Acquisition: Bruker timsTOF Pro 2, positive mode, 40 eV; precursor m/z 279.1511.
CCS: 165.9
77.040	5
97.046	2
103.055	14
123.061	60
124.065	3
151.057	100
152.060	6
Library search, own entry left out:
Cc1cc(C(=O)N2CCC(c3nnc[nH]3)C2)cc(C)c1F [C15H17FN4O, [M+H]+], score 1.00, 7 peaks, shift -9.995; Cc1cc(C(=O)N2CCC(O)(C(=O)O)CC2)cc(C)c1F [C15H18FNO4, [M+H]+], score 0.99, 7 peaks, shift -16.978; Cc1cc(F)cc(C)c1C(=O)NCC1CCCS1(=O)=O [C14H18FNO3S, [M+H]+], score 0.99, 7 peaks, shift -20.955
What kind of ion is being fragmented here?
[M+H]+
Formula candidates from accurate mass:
C12H20F2N2O3 (-1.3 ppm), C15H19FN2O2 (+2.8 ppm), C14H24ClFO2 (-3.8 ppm), C18H18N2O (+6.9 ppm), C8H16F2N8O (+8.3 ppm); 14 CHNOPSFCl formulas within 10 ppm
Give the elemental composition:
C15H19FN2O2
Which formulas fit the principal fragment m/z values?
151.057 C9H8FO+, 123.061 C8H8F+
Suggested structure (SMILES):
Cc1cc(C(=O)N2CC(C)C(C(N)=O)C2)cc(C)c1F
